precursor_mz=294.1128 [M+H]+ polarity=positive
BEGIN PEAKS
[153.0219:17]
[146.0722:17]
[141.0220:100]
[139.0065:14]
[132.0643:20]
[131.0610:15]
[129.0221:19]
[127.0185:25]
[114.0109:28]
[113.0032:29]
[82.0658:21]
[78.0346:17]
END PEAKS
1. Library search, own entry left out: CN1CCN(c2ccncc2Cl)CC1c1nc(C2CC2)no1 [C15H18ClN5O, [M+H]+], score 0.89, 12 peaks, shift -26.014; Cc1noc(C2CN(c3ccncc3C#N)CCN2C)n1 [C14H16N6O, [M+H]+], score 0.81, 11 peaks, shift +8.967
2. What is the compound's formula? C13H16ClN5O
3. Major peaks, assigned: 141.0220 C6H6ClN2+; 114.0109 C5H5ClN+; 82.0658 C5H8N+
4. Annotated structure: Cc1noc(C2CN(c3ccncc3Cl)CCN2C)n1
5. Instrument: Bruker timsTOF Pro 2
6. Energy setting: 60 eV
7. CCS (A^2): 163.6
